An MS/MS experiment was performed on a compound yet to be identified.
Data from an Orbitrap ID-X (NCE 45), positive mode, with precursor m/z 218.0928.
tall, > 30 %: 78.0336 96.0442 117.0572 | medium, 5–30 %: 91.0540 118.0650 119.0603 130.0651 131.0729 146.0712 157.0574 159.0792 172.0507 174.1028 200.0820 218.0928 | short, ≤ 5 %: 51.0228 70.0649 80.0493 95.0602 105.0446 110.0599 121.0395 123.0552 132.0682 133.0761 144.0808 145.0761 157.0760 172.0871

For [M+H]+ the neutral molecule weighs 218.0928 - 1.0073 = 217.0855.
Searched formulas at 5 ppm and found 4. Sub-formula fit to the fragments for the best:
C11H11N3O2 +1.8 ppm, 98%
C6H14F3N3S -2.4 ppm, 2%
C8H12FN3O3 -3.4 ppm, 50%
C8H15ClF3N +4.7 ppm, 0%
Alternative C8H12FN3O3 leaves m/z 159.0792 unexplained; C11H11N3O2 annotates it as C9H9N3+.
Fragments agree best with C11H11N3O2, which has 8 rings plus double bonds and a +1.8 ppm error.
With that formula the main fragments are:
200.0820 C11H10N3O+, loss of water (H2O)
174.1028 C10H12N3+, loss of carbon dioxide (CO2)
172.0507 C9H6N3O+, loss of C2H6O
159.0792 C9H9N3+, loss of C2H3O2
146.0712 C8H8N3+, loss of C3H4O2
123.0552 C6H7N2O+, loss of C5H5NO
121.0395 C6H5N2O+, loss of C5H7NO
105.0446 C6H5N2+, loss of C5H7NO2
78.0336 C5H4N+, loss of C6H8N2O2
Substructures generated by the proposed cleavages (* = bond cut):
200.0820 *C(=O)c1cnn(-c2ccccn2)c1CC
174.1028 *c1cnn(-c2ccccn2)c1CC
172.0507 *C(=O)c1cnn(-c2ccccn2)c1*
159.0792 *Cc1c(*)cnn1-c1ccccn1
Assigned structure CCc1c(C(=O)O)cnn1-c1ccccn1; molecular formula C11H11N3O2.
